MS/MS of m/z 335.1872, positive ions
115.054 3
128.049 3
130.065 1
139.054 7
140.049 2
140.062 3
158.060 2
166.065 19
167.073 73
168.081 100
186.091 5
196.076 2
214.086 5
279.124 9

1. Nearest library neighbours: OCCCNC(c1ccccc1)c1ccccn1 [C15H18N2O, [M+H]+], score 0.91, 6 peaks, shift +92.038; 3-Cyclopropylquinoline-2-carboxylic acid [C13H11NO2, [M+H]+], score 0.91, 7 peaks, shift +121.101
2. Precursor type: [M+H]+
3. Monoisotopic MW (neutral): 334.1794
4. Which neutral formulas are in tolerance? C20H22N4O (+1.7 ppm), C8H25F2N8O2P (-2.1 ppm), C16H27FO6 (+2.3 ppm); 17 CHNOPSFCl formulas within 5 ppm
5. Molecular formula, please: C20H22N4O
6. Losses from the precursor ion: C4H8 (butene) to 279.124
7. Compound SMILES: CC(C)(C)n1nccc1NC(=O)c1nc2ccccc2cc1C1CC1
8. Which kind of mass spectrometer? Orbitrap ID-X, MSn scans merged into one pseudo-MS2
9. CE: merged NCE 15/20/40/60
